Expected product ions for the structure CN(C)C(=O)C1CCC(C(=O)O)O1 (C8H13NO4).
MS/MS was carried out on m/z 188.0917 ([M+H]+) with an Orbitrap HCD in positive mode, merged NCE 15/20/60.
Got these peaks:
x=41.0384 y=3 (C3H5+)
x=46.0650 y=6 (C2H8N+)
x=58.0649 y=2 (C3H8N+)
x=69.0332 y=22 (C4H5O+)
x=71.0488 y=3 (C4H7O+)
x=72.0441 y=67 (C3H6NO+)
x=87.0437 y=3 (C4H7O2+)
x=98.0597 y=5 (C5H8NO+)
x=114.0911 y=38 (C6H12NO+)
x=142.0860 y=100 (C7H12NO2+)
x=188.0917 y=41 (C8H14NO4+)
